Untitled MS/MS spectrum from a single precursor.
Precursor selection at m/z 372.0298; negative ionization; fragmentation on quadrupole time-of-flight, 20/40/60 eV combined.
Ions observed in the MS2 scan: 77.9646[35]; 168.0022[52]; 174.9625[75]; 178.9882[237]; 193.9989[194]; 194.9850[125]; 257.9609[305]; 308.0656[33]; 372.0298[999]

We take [M-H]-, so the intact neutral weighs 372.0298 + 1.0073 = 373.0371 Da.
Mass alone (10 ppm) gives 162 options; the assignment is C13H15ClF3NO4S, error +2.2 ppm, RDBE 5.
Peak-by-peak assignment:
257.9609 C7H4ClF3NO2S-, loss of C6H10O2
178.9882 C7H3ClF3-, loss of C6H11NO4S
174.9625 C6H4ClO2S-, loss of C7H10F3NO2
77.9646 NO2S-, loss of C13H14ClF3O2
Bond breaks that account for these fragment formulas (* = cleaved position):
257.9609 *NS(=O)(=O)c1ccc(Cl)cc1C(F)(F)F
178.9882 *c1ccc(Cl)cc1C(F)(F)F
174.9625 *c1cc(Cl)ccc1S(*)(=O)=O
77.9646 *NS(*)(=O)=O
With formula C13H15ClF3NO4S, the structure that explains the spectrum is CC1OCCC1(O)CNS(=O)(=O)c1ccc(Cl)cc1C(F)(F)F.
